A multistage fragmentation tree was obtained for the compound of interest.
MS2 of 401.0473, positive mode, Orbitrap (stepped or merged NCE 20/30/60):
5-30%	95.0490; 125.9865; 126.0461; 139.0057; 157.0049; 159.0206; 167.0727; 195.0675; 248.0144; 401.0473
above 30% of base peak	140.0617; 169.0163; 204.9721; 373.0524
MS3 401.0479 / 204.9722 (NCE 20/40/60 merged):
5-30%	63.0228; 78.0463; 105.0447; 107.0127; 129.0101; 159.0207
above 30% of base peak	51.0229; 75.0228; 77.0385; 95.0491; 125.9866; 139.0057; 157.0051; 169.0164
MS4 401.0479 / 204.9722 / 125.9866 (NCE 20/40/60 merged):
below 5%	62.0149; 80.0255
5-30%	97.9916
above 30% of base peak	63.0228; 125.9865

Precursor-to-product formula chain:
C15H15ClFN4O4S+, minus C8H9FN4O gives C7H6ClO3S+, minus CH3O2S gives C6H3ClO+
Note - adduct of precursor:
[M+H]+
Candidate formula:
C15H14ClFN4O4S
Output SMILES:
COc1ccc(S(=O)(=O)N2CCN(c3ncc(F)cn3)C(=O)C2)cc1Cl
